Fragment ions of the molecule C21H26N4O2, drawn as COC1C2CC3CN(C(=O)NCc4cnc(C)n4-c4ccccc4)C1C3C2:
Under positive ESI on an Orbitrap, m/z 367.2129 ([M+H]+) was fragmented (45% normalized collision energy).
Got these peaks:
159.092:6[C10H11N2+] 171.092:11[C11H11N2+] 214.098:100[C12H12N3O+]
